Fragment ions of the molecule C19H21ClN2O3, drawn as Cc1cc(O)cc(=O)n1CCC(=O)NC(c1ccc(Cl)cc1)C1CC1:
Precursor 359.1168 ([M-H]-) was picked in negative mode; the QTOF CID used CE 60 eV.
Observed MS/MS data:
High: m/z 80.051; 82.031; 124.041
